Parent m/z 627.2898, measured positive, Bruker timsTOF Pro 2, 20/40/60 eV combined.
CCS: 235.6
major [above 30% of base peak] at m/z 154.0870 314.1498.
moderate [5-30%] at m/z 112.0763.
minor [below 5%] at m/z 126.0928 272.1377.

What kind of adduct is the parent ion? [2M+H]+. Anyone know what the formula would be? C17H19N3O3. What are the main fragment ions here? 314.1498 C17H20N3O3+, 126.0928 C7H12NO+, 112.0763 C6H10NO+. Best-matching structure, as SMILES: CC(=O)N1CCCC(c2nc(-c3ccc4c(c3)CCO4)no2)C1.
